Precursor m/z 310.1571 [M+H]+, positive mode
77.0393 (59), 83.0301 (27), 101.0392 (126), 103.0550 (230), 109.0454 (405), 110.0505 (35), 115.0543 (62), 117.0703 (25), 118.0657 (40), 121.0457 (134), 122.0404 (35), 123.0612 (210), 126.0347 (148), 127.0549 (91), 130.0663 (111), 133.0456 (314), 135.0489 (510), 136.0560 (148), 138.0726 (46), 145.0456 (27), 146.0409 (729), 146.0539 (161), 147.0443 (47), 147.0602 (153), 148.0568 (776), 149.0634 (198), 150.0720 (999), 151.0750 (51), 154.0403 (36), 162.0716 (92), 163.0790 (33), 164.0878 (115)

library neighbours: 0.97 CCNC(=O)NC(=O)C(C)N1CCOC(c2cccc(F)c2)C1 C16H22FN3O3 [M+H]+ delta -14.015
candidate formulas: C15H20FN3O3 (+3.1 ppm), C15H23N3O2S (-4.1 ppm), C23H19N (-6.2 ppm), C18H19N3O2 (+6.8 ppm), C13H28NO3PS (-9.5 ppm); 29 CHNOPSFCl formulas within 10 ppm
formula: C15H20FN3O3
fragments: 150.0720 C9H9FN+; 148.0568 C9H7FN+; 147.0602 C10H8F+; 146.0409 C9H5FN+; 135.0489 C8H6FN+; 133.0456 C9H6F+; 123.0612 C8H8F+; 109.0454 C7H6F+
diagnostic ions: 109.0454 = fluorobenzyl
smiles: CNC(=O)NC(=O)C(C)N1CCOC(c2cccc(F)c2)C1
instrument: Bruker timsTOF Pro 2
collision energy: 60 eV
ccs: 173.9
